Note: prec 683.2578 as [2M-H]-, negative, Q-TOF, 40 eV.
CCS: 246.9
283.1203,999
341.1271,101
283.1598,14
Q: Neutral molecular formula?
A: C17H18N4O4
Q: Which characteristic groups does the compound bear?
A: carboxylic acid, amide, benzene ring, pyrrolidine, pyrimidine
Q: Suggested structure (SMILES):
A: N(C(=O)c1ccc(OCC(=O)O)cc1)c1cncnc1N1CCCC1
